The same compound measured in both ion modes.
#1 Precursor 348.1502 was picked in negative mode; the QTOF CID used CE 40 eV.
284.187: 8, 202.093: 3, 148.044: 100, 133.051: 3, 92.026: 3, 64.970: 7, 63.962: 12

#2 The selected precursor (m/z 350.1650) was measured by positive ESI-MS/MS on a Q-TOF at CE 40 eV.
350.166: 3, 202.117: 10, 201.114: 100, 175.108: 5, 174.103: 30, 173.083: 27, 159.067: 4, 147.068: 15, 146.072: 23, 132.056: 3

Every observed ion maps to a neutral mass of 349.1575 from 348.1502 as [M-H]-, 349.1577 from 350.1650 as [M+H]+.
- Formula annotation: C16H23N5O2S
- Can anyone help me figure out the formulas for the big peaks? from the [M-H]- precursor, 148.044 C5H10NO2S-; 64.970 HO2S-; 63.962 O2S-
- Give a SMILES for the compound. O=S(=O)(NC1CCCC1)C1CCCN(c2nccn3cncc23)C1
